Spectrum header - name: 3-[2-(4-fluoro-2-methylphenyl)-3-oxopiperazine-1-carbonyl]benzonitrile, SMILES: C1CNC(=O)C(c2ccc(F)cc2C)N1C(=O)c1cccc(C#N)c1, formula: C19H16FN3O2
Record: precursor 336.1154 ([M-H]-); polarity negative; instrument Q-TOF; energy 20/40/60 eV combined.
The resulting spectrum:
336.116;100 [C19H15FN3O2-] 102.035;20 [C7H4N-] 205.079;18 [C11H10FN2O-] 233.074;12 [C12H10FN2O2-] 293.111;10 [C18H14FN2O-] 267.095;8 [C16H12FN2O-] 145.040;7 [C8H5N2O-] 164.052;7 [C9H7FNO-] 318.105;6 [C19H13FN3O-] 134.041;4 [C8H5FN-] 179.063;3 [C9H8FN2O-]
Ion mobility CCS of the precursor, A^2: 172.3
